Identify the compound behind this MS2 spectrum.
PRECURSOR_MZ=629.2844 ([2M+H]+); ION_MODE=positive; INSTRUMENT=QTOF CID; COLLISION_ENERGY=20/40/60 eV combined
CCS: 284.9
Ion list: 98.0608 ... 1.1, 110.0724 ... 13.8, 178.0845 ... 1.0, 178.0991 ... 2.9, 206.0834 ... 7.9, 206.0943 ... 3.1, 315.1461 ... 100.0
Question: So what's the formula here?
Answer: C16H18N4O3
Question: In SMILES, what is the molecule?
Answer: Cn1cc(N2CC(C(=O)Nc3cccc(O)c3)CCC2=O)cn1
